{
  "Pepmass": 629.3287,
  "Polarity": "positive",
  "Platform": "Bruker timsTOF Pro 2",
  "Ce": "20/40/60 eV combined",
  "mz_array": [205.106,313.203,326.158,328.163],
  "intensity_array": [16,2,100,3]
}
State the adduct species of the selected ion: [2M+Na]+. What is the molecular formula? C15H21N5O2. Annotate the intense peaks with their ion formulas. 205.106 C8H14N4NaO+. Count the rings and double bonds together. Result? 8. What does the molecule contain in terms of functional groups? amide, methoxy, pyrrolidine. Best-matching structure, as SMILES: COC1CC(c2nc(C)n[nH]2)N(C(=O)c2[nH]c(C)cc2C)C1. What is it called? 5-[(2S,4R)-1-(3,5-dimethyl-1H-pyrrole-2-carbonyl)-4-methoxypyrrolidin-2-yl]-3-methyl-1H-1,2,4-triazole.
